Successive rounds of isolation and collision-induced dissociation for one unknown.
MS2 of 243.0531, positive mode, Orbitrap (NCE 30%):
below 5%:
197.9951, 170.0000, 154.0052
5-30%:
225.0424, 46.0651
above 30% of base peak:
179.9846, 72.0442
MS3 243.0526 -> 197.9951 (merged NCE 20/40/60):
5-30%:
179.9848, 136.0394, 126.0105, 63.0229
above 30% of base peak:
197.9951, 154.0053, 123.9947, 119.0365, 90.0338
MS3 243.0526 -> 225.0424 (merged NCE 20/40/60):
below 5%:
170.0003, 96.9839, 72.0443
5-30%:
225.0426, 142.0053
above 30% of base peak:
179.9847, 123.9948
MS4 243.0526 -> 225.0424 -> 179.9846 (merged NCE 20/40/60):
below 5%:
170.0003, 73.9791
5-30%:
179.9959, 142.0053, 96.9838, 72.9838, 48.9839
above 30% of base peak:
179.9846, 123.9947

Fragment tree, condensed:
C10H12ClN2O3+ -(C2H7N)-> C8H5ClNO3+
C10H12ClN2O3+ -(H2O)-> C10H10ClN2O2+ -(C2H7N)-> C8H3ClNO2+
1. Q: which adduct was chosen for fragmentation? [M+H]+
2. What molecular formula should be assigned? C10H11ClN2O3
3. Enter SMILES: N(C)(C)C(=O)Nc1ccc(Cl)c(C(=O)O)c1
